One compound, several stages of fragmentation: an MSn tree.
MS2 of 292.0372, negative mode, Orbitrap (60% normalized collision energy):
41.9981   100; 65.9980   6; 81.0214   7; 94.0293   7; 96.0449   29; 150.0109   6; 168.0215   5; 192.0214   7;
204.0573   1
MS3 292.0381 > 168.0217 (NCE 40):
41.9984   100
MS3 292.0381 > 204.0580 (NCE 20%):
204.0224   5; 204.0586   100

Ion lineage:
C14H11ClNO4- -(C6H4O3)-> C8H7ClNO-
C14H11ClNO4- -(C2O4)-> C12H11ClN-
ADDUCT	[M-H]-
FORMULA	C14H12ClNO4
SMILES	Cc1cc(Cl)ccc1C(=O)NCc1ccc(C(=O)O)o1
